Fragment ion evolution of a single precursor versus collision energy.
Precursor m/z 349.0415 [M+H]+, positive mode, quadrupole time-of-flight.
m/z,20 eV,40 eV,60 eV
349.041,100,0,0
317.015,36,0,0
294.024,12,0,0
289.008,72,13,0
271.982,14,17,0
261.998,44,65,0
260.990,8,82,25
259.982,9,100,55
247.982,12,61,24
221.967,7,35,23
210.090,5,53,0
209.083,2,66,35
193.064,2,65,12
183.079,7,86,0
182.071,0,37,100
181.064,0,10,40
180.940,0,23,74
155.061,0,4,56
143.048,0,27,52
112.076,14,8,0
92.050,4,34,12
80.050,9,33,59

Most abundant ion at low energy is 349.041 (C13H14BrN6O+); at high energy it is 182.071 (C11H8N3+).
Formula: C13H13BrN6O
Smiles: COC1CN(c2ncc(Br)cc2C#N)CC1c1c[nH]nn1
